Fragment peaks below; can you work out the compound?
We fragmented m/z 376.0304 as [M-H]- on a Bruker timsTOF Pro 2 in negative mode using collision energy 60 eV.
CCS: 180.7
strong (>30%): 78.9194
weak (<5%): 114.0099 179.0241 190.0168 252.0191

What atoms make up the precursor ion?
C16H15BrN3O3-
Q: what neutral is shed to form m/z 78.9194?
C16H15N3O3
Provide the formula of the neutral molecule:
C16H16BrN3O3
Output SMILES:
O=C(O)c1cnn(CC(=O)N2CCCC2c2ccccc2Br)c1
Identity:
1-{2-[2-(2-bromophenyl)pyrrolidin-1-yl]-2-oxoethyl}-1H-pyrazole-4-carboxylic acid
